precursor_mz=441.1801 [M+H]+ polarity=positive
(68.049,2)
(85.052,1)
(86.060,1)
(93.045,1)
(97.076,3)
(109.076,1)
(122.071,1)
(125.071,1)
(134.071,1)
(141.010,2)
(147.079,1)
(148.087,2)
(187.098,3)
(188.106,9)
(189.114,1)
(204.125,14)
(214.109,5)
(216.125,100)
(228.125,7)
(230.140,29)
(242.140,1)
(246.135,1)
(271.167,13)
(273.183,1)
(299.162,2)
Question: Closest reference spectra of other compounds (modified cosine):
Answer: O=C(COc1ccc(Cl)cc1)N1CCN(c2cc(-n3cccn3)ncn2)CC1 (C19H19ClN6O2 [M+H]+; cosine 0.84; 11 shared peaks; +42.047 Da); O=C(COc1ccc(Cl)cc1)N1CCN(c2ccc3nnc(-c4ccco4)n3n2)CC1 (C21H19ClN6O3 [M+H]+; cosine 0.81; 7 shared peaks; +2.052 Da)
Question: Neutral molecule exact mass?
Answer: 440.1728
Question: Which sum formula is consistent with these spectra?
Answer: C22H25ClN6O2
Question: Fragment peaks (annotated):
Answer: 271.167 C14H19N6+, 230.140 C12H16N5+, 228.125 C12H14N5+, 216.125 C11H14N5+, 214.109 C11H12N5+, 204.125 C10H14N5+, 187.098 C10H11N4+
Question: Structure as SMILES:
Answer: Cc1cc(C)n(-c2cc(N3CCN(C(=O)COc4ccc(Cl)cc4)CC3)nc(C)n2)n1
Question: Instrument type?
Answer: Orbitrap ID-X
Question: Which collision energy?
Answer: NCE 60%
